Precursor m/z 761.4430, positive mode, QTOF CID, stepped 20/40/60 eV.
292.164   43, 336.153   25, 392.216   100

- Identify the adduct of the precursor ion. [2M+Na]+
- Molecular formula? C18H31N3O5
- Formula, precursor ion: C36H62N6NaO10+
- Major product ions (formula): 392.216 C18H31N3NaO5+; 336.153 C14H23N3NaO5+; 292.164 C13H23N3NaO3+
- What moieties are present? amide; carbamate
- Annotated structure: CC(C)(C)OC(=O)NC1CCCCCC1NC(=O)CCN1CCOC1=O
